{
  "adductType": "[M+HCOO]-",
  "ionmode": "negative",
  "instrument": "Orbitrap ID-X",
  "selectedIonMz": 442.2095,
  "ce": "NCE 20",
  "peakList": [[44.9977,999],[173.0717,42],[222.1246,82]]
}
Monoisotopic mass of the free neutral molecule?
397.2114
What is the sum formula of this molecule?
C21H27N5O3
Seeing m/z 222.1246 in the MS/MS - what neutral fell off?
C11H12N2O3
SMILES:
CC(CNC(=O)N1CCC(NC(=O)C2CC2)CC1)c1nc(-c2ccccc2)no1
